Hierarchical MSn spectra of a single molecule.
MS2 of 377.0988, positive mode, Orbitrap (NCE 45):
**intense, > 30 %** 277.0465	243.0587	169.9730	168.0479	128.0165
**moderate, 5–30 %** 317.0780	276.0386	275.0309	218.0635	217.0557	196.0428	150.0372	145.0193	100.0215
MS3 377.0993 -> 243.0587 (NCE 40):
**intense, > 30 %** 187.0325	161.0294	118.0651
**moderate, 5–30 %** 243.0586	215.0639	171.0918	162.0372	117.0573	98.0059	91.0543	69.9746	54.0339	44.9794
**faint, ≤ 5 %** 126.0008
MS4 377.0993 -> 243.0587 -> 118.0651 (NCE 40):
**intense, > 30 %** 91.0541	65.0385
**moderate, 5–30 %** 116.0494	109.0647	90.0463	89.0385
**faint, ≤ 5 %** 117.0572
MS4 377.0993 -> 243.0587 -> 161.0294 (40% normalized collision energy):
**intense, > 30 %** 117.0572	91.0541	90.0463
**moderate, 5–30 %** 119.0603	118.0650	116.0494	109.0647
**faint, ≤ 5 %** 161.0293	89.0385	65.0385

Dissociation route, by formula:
C18H21N2O3S2+ -(C5H10O2S)-> C13H11N2OS+
State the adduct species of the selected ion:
[M+H]+
What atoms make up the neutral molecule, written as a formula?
C18H20N2O3S2
SMILES:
CCC(Sc1nc2c(c(=O)n1-c1ccc(C)cc1)SCC2)C(=O)OC
